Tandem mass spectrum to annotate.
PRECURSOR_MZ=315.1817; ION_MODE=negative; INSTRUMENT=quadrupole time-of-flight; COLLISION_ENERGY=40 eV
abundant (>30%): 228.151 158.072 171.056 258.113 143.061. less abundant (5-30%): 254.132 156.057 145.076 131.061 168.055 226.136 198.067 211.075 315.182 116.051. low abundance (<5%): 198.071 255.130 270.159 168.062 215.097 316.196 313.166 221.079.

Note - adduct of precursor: [M-H]-. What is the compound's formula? C17H24N4O2. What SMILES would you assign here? Cc1cccc2ncnc(NC(CC(C)C)C(=O)NCCO)c12.
